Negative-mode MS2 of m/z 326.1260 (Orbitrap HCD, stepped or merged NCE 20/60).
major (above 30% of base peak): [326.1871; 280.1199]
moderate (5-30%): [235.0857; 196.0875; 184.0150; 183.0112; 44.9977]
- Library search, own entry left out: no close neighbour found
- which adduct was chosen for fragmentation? [M+HCOO]-
- Neutral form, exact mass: 281.1277
- Formula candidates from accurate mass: C15H15N5O (+0.5 ppm), C7H16F5N5O (+1.1 ppm), C12H24FNOS2 (-1.9 ppm), C15H23NS2 (+2.2 ppm); 7 CHNOPSFCl formulas within 5 ppm
- Elemental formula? C15H15N5O
- Detected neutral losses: CH2O2 (formic acid from the adduct) to 280.1199
- What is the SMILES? OCCn1cc(Nc2ccnc(-c3ccccc3)n2)cn1
